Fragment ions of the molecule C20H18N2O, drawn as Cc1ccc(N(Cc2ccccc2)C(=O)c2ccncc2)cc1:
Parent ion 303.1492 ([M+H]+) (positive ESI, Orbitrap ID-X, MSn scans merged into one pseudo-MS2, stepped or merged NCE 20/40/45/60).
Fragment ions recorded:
79.041  93 (C5H5N+)
80.049  10 (C5H6N+)
91.054  2 (C7H7+)
184.100  8 (C12H12N2+)
196.112  7 (C14H14N+)
197.071  5 (C12H9N2O+)
212.095  8 (C13H12N2O+)
285.139  5 (C20H17N2+)
303.149  100 (C20H19N2O+)
